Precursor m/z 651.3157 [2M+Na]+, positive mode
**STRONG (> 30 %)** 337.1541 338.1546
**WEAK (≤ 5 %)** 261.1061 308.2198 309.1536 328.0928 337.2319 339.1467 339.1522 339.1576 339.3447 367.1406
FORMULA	C18H22N2O3
RDBE	9
INSTRUMENT	Bruker timsTOF Pro 2
COLLISION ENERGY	40 eV
CCS	251.8
